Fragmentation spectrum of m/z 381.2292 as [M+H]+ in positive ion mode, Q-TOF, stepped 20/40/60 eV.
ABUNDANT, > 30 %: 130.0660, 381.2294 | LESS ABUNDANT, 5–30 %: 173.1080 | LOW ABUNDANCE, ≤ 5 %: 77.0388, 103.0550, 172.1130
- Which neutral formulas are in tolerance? C19H37FO2S2 (+0.1 ppm), C22H28N4O2 (+1.8 ppm), C14H32N6O4S (+3.5 ppm), C17H28F4N4O (+5.3 ppm), C20H27F3N4 (+8.3 ppm); 43 CHNOPSFCl formulas within 10 ppm
- MolecularFormula: C22H28N4O2
- What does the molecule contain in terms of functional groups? amide; benzene ring; indole; pyrazole
- Propose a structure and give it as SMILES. C1COC(c2cnn(C(C)C)c2)C1C(=O)N(CC)Cc1ccc2[nH]ccc2c1
